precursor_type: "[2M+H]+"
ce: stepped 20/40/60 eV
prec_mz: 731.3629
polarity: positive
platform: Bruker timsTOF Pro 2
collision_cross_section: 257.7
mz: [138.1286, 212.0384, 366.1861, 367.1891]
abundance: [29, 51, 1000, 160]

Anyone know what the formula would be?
C18H27N3O3S
Deduce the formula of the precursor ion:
C36H55N6O6S2+
Key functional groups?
amide; tertiary amine; sulfonamide; benzene ring; piperidine
Report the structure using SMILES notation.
Cc1cc(S(N)(=O)=O)cc(C(=O)NCC2CCN(C3CC3)CC2)c1C
